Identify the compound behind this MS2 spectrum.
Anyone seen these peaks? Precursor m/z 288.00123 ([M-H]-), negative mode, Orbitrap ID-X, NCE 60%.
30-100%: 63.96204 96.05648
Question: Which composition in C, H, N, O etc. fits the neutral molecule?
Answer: C10H9ClFN3O2S
Question: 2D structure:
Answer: Cn1ccc(NS(=O)(=O)c2cccc(Cl)c2F)n1
